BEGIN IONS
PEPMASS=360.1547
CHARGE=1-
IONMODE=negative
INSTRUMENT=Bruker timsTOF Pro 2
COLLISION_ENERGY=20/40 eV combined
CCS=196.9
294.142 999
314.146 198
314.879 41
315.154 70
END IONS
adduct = [M+HCOO]-
neutral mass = 315.1558
candidate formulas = C15H20F3N3O (+2.1 ppm), C13H25N5S2 (+4.3 ppm), C12H21N5O5 (+7.1 ppm), C10H27ClN5O2P (-8.2 ppm); 31 CHNOPSFCl formulas within 10 ppm
formula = C15H20F3N3O
rdbe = 6
groups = aniline nitrogen; urea; benzene ring; piperidine; aryl fluoride
name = 3-(2,2-difluoroethyl)-1-[1-(4-fluoro-2-methylphenyl)piperidin-3-yl]urea
smiles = Cc1cc(F)ccc1N1CCCC(NC(=O)NCC(F)F)C1
